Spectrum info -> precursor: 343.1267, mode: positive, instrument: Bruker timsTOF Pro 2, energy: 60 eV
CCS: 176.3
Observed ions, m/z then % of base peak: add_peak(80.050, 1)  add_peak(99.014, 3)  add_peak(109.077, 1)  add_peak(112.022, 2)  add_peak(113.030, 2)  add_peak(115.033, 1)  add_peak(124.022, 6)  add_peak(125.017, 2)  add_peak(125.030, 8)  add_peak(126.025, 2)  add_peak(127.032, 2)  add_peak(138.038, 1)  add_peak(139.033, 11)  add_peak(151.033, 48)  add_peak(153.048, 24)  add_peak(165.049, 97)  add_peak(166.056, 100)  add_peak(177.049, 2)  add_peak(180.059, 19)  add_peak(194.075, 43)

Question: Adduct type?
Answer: [M+H]+
Question: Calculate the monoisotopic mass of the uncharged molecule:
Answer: 342.1184
Question: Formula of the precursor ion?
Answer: C14H23N4O2S2+
Question: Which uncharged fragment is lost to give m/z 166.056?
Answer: C6H13N2O2S
Question: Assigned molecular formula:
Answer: C14H22N4O2S2
Question: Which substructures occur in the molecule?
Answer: sulfonamide, piperidine, imidazole, thiazole
Question: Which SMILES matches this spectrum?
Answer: Cc1cn2c(CN(C)S(=O)(=O)N3CCCCC3)c(C)nc2s1
